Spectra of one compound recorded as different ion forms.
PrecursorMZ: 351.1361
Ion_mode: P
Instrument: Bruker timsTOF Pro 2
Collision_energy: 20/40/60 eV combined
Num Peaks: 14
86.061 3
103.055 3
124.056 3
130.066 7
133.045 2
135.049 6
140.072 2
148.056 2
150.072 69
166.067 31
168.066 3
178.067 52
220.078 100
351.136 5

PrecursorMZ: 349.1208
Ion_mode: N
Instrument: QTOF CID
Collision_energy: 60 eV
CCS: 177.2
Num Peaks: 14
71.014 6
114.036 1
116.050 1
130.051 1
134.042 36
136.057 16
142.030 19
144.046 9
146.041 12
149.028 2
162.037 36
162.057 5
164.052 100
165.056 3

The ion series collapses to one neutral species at 350.1288 from 351.1361 as [M+H]+, 350.1281 from 349.1208 as [M-H]-.
Formula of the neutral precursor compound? C17H19FN2O5. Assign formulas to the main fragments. from the [M+H]+ precursor, 220.078 C12H11FNO2+; 178.067 C10H9FNO+; 166.067 C9H9FNO+; 150.072 C9H9FN+; 135.049 C8H6FN+. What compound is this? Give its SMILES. O=C(O)C1COCCN1C(=O)CCN1C(=O)CCc2cc(F)ccc21.
